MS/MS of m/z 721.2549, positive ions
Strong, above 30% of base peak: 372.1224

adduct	[2M+Na]+
formula	C18H20FNO5
instrument	Bruker timsTOF Pro 2
collision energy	40 eV
ccs	265.1
